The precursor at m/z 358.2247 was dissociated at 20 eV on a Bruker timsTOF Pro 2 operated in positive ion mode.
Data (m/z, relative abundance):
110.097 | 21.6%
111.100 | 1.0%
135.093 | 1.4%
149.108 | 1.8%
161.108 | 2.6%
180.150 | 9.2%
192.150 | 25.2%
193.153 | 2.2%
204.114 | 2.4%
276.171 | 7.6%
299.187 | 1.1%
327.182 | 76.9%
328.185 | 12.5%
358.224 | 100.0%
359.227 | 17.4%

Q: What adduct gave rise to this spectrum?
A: [M+H]+
Q: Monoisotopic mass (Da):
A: 357.2165
Q: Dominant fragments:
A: 327.182 C18H23N4O2+; 276.171 C15H22N3O2+; 192.150 C11H18N3+; 180.150 C10H18N3+; 110.097 C7H12N+
Q: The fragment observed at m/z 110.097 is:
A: C7H12N+
Q: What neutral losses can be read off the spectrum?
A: CH5N (methylamine) to 327.182
Q: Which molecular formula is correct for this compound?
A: C19H27N5O2
Q: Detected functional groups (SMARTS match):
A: amide, tertiary amine, piperidine, pyrazole
Q: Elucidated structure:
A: C(=O)(NCC1CCCN(C)C1c1ccnn1C)c1noc2c1CCCC2
